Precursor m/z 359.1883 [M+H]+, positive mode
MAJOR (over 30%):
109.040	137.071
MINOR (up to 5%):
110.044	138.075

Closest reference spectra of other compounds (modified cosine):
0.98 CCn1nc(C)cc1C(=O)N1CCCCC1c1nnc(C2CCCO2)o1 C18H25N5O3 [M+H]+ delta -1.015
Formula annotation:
C19H23FN4O2
Name:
1-(1-ethyl-5-methyl-1H-pyrazole-4-carbonyl)-4-(4-fluorobenzoyl)-1,4-diazepane
What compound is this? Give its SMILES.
CCn1ncc(C(=O)N2CCCN(C(=O)c3ccc(F)cc3)CC2)c1C
Instrument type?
Bruker timsTOF Pro 2
Which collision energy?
60 eV
CCS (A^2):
180.3
